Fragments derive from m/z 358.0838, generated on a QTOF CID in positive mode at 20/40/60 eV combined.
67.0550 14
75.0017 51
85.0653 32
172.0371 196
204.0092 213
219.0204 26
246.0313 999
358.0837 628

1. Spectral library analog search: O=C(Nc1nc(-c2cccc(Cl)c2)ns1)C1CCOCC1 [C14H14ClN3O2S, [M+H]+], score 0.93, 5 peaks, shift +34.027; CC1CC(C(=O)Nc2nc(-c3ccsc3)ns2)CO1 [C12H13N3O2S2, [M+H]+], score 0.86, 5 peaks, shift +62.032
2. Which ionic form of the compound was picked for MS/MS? [M+H]+
3. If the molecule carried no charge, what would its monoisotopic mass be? 357.0759
4. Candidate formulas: C23H10F3N (0.0 ppm), C7H16ClF4N7OS (+1.0 ppm), C15H14F3N3O2S (+1.8 ppm), C17H13ClFN5O (-7.7 ppm); 119 CHNOPSFCl formulas within 10 ppm
5. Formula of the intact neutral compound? C15H14F3N3O2S
6. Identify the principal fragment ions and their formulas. 246.0313 C9H7F3N3S+, 85.0653 C5H9O+
7. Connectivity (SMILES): O=C(Nc1nc(-c2cccc(C(F)(F)F)c2)ns1)C1CCOCC1
